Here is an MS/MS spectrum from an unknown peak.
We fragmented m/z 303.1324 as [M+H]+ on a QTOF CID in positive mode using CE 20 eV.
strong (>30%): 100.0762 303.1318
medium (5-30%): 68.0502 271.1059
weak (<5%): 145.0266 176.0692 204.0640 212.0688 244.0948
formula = C14H17F3N2O2
groups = amide, methoxy, secondary amine, benzene ring, pyrrolidine, aryl fluoride
smiles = COC1CNC(C(=O)N(C)Cc2cc(F)c(F)c(F)c2)C1
